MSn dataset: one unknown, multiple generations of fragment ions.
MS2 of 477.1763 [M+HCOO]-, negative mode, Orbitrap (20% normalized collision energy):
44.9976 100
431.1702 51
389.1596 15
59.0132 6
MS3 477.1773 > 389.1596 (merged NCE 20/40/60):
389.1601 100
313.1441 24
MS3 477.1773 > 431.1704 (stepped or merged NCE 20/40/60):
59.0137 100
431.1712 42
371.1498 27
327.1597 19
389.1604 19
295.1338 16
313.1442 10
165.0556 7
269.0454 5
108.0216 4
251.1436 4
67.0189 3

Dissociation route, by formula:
C24H29O10- -(C3H4O3)-> C21H25O7-
C24H29O10- -(CH2O2)-> C23H27O8-
Question: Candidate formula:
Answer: C23H28O8
Question: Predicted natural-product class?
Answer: Terpenoids; Diterpenoids; Spongiane diterpenoids
Question: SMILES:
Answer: C12(C)CC(c3ccoc3)OC(=O)C1CCC1(C)C(C(=O)OC)CC(OC(C)=O)C(=O)C12
Question: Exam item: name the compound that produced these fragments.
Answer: Salvinorin A
Question: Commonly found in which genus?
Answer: Salvia
